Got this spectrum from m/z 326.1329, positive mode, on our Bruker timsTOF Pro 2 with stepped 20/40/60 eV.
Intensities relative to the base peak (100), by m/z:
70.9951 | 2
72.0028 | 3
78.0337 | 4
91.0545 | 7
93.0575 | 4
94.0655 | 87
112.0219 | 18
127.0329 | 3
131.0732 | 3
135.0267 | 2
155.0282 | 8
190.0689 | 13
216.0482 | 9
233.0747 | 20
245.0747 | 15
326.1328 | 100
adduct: [M+H]+
neutral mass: 325.1249
formula: C18H19N3OS
groups: amide; benzene ring; thiazole
smiles: Cc1nc(Cc2ccccc2)sc1C(=O)NCc1ccn(C)c1
